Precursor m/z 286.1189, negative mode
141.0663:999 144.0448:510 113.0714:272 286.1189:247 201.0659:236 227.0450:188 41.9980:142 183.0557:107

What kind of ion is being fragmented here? [M-H]-
Formula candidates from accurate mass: C11H21F3NO2P (-0.1 ppm), C12H21ClF3NO (-0.7 ppm), C8H14FN9O2 (+2.5 ppm), C15H17N3O3 (-2.8 ppm), C15H20ClF2N (+3.3 ppm); 12 CHNOPSFCl formulas within 5 ppm
Identify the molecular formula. C15H17N3O3
Assign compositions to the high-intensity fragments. 144.0448 C9H6NO-, 141.0663 C6H9N2O2-, 113.0714 C5H9N2O-
What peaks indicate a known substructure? 41.9980 = cyanate
Present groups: amide, pyridine, furan
Annotation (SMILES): CC(C)NC(=O)CNC(=O)c1ccnc(-c2ccco2)c1
Which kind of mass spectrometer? Orbitrap ID-X
Energy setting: 30% (normalized)
